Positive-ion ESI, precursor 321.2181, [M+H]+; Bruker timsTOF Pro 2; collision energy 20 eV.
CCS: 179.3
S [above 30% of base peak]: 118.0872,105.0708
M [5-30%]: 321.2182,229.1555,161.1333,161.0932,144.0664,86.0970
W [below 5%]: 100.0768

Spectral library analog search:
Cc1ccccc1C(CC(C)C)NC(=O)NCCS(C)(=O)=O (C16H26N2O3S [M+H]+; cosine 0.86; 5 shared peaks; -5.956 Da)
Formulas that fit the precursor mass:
C15H29FN2O4 (-1.0 ppm), C18H28N2O3 (+2.6 ppm), C17H33ClO3 (-3.1 ppm), C16H30F2N2S (+3.3 ppm), C23H28O (-10.0 ppm); 15 CHNOPSFCl formulas within 10 ppm
Elemental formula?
C18H28N2O3
Class-specific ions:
100.0768 = methylene-morpholinium
What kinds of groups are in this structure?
alcohol, urea, benzene ring, morpholine
SMILES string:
Cc1ccccc1C(CC(C)C)NC(=O)N1CCOC(CO)C1
